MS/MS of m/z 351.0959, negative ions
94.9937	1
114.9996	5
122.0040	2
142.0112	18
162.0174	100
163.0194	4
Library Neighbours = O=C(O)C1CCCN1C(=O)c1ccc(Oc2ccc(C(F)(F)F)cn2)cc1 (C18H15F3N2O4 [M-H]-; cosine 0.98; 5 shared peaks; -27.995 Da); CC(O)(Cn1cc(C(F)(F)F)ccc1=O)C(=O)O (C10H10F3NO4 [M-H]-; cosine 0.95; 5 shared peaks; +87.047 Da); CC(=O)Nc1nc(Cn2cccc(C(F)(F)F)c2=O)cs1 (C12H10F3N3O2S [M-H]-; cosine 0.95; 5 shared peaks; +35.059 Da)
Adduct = [M-H]-
Formula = C17H15F3N2O3
Fragments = 162.0174 C6H3F3NO-; 142.0112 C6H2F2NO-
Smiles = c1cc(C(F)(F)F)cnc1Oc1ccc(C(=O)NC2CCOC2)cc1
Instrument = Bruker timsTOF Pro 2
Collision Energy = 60 eV
Ccs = 189.5
